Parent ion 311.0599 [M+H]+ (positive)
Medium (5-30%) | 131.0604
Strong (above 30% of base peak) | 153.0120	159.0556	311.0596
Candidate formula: C15H10N4O2S
MS2 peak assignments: 159.0556 C9H7N2O+, 153.0120 C6H5N2OS+, 131.0604 C8H7N2+
Any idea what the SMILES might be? c1cc2ncn(Cc3nc4ccccc4[nH]c3=O)c(=O)c2s1
MS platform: Bruker timsTOF Pro 2
Collision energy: 20 eV
Collision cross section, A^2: 235.0
